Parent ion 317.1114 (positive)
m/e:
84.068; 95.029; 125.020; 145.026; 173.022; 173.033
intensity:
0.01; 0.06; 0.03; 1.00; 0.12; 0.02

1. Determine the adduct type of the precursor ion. [M+H]+
2. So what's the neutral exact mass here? 316.1035
3. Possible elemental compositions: C14H15F3N2O3 (+2.0 ppm), C10H17N6O4P (-2.4 ppm), C8H16F3N6O2P (+5.3 ppm), C10H22FN2O4PS (+6.1 ppm); 61 CHNOPSFCl formulas within 10 ppm
4. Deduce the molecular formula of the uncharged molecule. C14H15F3N2O3
5. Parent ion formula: C14H16F3N2O3+
6. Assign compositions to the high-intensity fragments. 173.022 C8H4F3O+, 145.026 C7H4F3+
7. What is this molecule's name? 2-{4-[3-(trifluoromethyl)benzoyl]piperazin-1-yl}acetic acid
8. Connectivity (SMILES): O=C(O)CN1CCN(C(=O)c2cccc(C(F)(F)F)c2)CC1
9. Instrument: Bruker timsTOF Pro 2
10. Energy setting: 60 eV
11. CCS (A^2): 176.9
